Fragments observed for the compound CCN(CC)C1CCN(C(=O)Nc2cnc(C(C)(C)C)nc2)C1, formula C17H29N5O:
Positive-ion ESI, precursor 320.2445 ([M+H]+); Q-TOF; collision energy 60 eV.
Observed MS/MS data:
- above 30% of base peak: 70.0655, 85.0400, 86.0968, 141.1031, 148.0512, 163.0746, 178.0983
- 5-30%: 68.0501, 72.0807, 115.1230, 122.0354, 162.0684
